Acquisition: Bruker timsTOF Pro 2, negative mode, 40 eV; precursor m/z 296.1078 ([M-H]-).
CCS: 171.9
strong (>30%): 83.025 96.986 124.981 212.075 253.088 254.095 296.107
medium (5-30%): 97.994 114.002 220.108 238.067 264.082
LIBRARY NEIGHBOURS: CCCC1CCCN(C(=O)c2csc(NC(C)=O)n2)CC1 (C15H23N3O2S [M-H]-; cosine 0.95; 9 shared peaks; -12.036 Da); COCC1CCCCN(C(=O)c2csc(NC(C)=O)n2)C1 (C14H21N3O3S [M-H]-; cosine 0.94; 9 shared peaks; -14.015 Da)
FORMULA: C13H19N3O3S
FRAGMENTS: 264.082 C12H14N3O2S-; 254.095 C11H16N3O2S-; 238.067 C10H12N3O2S-; 124.981 C4HN2OS-; 114.002 C4H4NOS-; 96.986 C3HN2S-
RDBE: 6
GROUPS: amide; methoxy; thiazole
SMILES: C1(OC)CCCN(C(=O)c2csc(NC(C)=O)n2)CC1
